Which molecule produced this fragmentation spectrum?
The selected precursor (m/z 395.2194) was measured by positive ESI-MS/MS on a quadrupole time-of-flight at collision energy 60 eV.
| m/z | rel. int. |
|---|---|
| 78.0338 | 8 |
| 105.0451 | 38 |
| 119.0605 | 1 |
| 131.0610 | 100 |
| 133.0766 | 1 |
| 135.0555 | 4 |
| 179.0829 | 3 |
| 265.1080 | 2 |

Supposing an [M+H]+ ion, M works out to 395.2194 - 1.0073 = 394.2121 Da.
65 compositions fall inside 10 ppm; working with C21H26N6O2 (+1.0 ppm; RDBE 12).
Breaking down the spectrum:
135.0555 C7H7N2O+, loss of C14H20N4O
131.0610 C8H7N2+, loss of C13H20N4O2
105.0451 C6H5N2+, loss of C15H22N4O2
78.0338 C5H4N+, loss of C16H23N5O2
Fragment-to-structure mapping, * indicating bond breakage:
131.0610 *Cc1cn2ccccc2n1
Hence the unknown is CC1Cc2c(C(=O)N3CCN(Cc4cn5ccccc5n4)CC3)n[nH]c2C(C)O1, corresponding to C21H26N6O2.
